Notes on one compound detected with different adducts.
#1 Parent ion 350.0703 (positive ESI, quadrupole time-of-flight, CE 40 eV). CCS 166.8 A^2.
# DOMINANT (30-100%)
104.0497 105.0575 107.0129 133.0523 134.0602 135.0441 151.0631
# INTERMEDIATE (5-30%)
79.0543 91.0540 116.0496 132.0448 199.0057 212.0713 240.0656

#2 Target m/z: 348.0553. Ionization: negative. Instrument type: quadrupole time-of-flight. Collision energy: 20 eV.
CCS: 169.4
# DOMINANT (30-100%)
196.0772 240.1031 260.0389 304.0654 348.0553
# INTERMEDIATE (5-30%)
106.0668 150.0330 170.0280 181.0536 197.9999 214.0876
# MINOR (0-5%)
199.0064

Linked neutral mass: 349.0630 from 350.0703 as [M+H]+; 349.0626 from 348.0553 as [M-H]-
- Anyone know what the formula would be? C16H15NO6S
- MS2 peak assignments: from the [M+H]+ precursor, 151.0631 C8H9NO2+, 134.0602 C8H8NO+, 133.0523 C8H7NO+, 107.0129 C6H3O2+, 105.0575 C7H7N+
- Elucidated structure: CN(c1ccccc1C(=O)O)S(=O)(=O)c1cccc2c1OCCO2
- Chemical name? 2-(N-methyl-2,3-dihydro-1,4-benzodioxine-5-sulfonamido)benzoic acid
